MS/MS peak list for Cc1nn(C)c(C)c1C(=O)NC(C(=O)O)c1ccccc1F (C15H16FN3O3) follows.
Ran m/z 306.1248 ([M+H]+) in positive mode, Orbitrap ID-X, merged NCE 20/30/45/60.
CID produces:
        Mass    INTENSITY   Annotation
      56.049           20
      97.045           12       C6H6F+
     109.045           12       C7H6F+
     111.092           57     C6H11N2+
     125.040            9      C7H6FO+
     137.071           88     C7H9N2O+
     260.119           13  C14H15FN3O+
     306.125          100 C15H17FN3O3+
